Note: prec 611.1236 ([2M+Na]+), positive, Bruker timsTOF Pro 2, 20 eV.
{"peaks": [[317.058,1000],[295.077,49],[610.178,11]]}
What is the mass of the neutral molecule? 294.0674. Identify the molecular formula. C13H14N2O4S.
